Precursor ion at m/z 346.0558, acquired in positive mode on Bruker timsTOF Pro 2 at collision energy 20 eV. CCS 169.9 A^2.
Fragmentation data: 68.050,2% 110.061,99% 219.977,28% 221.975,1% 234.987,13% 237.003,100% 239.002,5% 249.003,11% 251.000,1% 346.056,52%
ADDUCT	[M+H]+
FORMULA	C16H16BrN3O
SMILES	Cc1noc(C)c1CNCc1cc(Br)cc2cccnc12
